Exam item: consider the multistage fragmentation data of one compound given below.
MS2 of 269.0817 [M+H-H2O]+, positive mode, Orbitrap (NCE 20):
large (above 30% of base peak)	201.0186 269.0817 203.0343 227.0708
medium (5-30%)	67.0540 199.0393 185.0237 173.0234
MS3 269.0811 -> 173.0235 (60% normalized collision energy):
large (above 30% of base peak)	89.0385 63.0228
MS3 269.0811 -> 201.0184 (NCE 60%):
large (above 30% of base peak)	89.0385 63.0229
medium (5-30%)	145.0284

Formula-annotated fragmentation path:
C16H13O4+ -(C6H8O)-> C10H5O3+
C16H13O4+ -(C5H8)-> C11H5O4+
Question: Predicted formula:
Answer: C16H14O5
Question: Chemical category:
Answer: Coumarins and derivatives / Furanocoumarins
Question: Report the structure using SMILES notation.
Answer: CC1(C)OC1COc1c2occc2cc2ccc(=O)oc12
Question: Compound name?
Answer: Heraclenin
Question: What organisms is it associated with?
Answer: Prangos uloptera, Ammi majus, Stauranthus perforatus, Phebalium filifolium and others
